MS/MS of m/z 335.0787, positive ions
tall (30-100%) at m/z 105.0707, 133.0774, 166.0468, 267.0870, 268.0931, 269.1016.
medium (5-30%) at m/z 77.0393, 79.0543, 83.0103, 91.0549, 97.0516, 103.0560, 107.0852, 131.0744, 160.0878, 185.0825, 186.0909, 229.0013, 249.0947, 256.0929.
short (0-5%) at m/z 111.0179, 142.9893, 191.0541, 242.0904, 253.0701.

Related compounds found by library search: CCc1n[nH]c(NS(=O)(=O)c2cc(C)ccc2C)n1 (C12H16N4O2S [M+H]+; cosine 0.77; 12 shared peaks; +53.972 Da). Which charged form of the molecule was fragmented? [M+H]+. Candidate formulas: C12H13F3N4O2S (+0.9 ppm), C11H17F3O6S (+4.9 ppm), C10H12F6N4S (+8.2 ppm); 99 CHNOPSFCl formulas within 10 ppm. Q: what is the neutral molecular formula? C12H13F3N4O2S. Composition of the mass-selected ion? C12H14F3N4O2S+. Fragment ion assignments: 229.0013 C4H4F3N4O2S+, 107.0852 C8H11+, 83.0103 C2H2F3+. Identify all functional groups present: sulfonamide; benzene ring; trifluoromethyl. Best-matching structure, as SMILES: Cc1ccc(C)c(S(=O)(=O)Nc2ncn(CC(F)(F)F)n2)c1. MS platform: Bruker timsTOF Pro 2. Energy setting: 40 eV. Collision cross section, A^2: 171.1.
